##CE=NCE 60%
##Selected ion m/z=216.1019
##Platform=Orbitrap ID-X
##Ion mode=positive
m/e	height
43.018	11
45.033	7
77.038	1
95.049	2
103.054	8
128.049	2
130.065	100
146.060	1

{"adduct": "[M+H-H2O]+", "formula": "C13H15NO3", "name": "1-Benzoylpiperidine-3-carboxylic acid", "smiles": "O=C(O)C1CCCN(C(=O)c2ccccc2)C1"}
